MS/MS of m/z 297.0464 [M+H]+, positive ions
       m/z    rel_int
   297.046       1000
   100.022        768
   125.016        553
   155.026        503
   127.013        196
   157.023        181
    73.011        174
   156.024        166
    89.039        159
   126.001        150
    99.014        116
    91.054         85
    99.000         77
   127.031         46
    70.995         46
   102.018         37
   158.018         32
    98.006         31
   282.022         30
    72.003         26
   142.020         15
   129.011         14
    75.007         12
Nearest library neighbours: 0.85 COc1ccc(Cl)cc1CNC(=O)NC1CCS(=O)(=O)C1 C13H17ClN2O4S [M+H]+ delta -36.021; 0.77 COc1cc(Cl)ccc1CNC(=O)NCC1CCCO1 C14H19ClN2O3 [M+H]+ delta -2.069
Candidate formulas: C10H16O6S2 (+1.0 ppm), C13H13ClN2O2S (+1.7 ppm), C8H13N2O8P (-6.2 ppm), C8H15F3O4S2 (+9.2 ppm); 74 CHNOPSFCl formulas within 10 ppm
What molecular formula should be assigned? C13H13ClN2O2S
Which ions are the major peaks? 155.026 C8H8ClO+; 126.001 C5H4NOS+; 125.016 C7H6Cl+; 100.022 C4H6NS+; 89.039 C7H5+
Can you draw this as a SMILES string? COc1ccc(Cl)cc1CNC(=O)c1scnc1C
MS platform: Bruker timsTOF Pro 2
CE: 20/40/60 eV combined
CCS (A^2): 171.5
